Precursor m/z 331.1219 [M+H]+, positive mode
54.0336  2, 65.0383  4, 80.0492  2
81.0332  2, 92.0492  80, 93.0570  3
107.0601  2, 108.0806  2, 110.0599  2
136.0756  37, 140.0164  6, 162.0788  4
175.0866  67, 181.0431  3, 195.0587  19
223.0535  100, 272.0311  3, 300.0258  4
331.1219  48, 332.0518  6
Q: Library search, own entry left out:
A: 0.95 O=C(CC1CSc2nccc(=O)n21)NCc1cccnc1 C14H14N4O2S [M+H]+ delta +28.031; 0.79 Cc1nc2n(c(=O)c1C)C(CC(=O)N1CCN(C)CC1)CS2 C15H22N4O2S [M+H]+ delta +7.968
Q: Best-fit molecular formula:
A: C16H18N4O2S
Q: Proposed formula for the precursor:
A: C16H19N4O2S+
Q: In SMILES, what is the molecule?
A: CCc1cc(=O)n2c(n1)SCC2CC(=O)NCc1ccncc1
Q: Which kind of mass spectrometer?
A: Orbitrap ID-X
Q: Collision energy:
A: NCE 20/30/60 merged
